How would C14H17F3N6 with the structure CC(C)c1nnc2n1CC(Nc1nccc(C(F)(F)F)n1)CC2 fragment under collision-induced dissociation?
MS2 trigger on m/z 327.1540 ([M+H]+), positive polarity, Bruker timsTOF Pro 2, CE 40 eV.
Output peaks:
mz,intensity
164.119,100
202.059,38
176.044,24
327.155,15
122.072,14
138.103,11
149.095,10
216.075,9
152.119,7
164.044,7
148.088,6
95.062,6
97.077,3
126.103,3
144.038,3
162.103,3
182.053,2
156.038,2
